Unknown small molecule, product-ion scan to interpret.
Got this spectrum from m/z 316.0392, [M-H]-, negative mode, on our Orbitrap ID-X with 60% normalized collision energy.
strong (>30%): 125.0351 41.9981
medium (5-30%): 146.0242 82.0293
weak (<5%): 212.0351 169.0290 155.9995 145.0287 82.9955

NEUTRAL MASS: 317.0470
PRECURSOR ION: C14H10N3O4S-
FRAGMENTS: 125.0351 C5H5N2O2-; 41.9981 CNO-
DIAGNOSTIC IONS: 41.9981 = cyanate
FORMULA: C14H11N3O4S
RDBE: 11
GROUPS: imide; thioether; benzene ring; pyrimidine
NAME: 2-({[(2,6-dioxo-1,2,3,6-tetrahydro-4-pyrimidinyl)methyl]sulfanyl}methyl)-1H-isoindole-1,3(2H)-dione
SMILES: O=C1c2ccccc2C(=O)N1CSCc1cc(=O)[nH]c(=O)[nH]1
